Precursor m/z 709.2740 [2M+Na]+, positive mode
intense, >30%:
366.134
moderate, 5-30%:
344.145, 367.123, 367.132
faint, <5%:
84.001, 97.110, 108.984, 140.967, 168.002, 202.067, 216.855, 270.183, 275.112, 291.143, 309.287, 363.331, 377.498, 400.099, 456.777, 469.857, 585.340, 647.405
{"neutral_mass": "343.1420", "formula": "C19H21NO5", "smiles": "COC(=O)C1CN(C(=O)Cc2cccc3ccc(OC)cc23)CCO1", "instrument": "Bruker timsTOF Pro 2", "collision_energy": "20/40/60 eV combined", "ccs": "237.6"}
